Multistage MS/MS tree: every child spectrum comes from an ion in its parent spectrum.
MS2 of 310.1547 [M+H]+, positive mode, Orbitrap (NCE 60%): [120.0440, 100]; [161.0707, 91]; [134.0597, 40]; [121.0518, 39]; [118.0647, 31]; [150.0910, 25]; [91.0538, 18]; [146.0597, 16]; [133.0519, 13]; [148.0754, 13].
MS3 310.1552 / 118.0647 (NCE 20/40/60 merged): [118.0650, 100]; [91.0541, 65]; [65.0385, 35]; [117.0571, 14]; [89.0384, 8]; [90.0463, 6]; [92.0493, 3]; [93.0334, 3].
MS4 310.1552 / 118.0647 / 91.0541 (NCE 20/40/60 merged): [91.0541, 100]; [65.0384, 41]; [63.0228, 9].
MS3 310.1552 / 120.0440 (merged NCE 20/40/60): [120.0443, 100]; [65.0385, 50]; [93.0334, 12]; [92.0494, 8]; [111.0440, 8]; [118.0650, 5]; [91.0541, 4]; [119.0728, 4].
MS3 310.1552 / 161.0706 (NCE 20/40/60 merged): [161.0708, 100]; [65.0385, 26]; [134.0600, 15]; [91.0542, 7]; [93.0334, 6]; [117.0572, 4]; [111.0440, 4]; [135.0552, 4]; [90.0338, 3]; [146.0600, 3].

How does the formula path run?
C18H20N3O2+, minus C10H12N2O2 gives C8H8N+, minus CHN gives C7H7+
C18H20N3O2+, minus C11H14N2O gives C7H6NO+
C18H20N3O2+, minus C9H11NO gives C9H9N2O+
1. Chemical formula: C18H19N3O2
2. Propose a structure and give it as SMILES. COc1ccccc1N1CCN(c2nc3ccccc3o2)CC1
